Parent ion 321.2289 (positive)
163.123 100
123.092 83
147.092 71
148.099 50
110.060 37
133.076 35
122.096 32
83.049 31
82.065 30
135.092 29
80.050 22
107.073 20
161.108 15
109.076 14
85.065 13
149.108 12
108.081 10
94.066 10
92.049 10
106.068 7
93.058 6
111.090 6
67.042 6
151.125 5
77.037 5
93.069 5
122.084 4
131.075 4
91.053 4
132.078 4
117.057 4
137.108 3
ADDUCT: [M+H]+
FORMULA: C17H28N4O2
GROUPS: amide; methoxy; secondary amine; piperidine; pyrrolidine; pyrazole
SMILES: COC1(C(=O)N2CCCC2c2c(C)nn(C)c2C)CCNCC1
NAME: 4-methoxy-4-[2-(1,3,5-trimethyl-1H-pyrazol-4-yl)pyrrolidine-1-carbonyl]piperidine
INSTRUMENT: Bruker timsTOF Pro 2
COLLISION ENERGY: 60 eV
CCS: 176.3
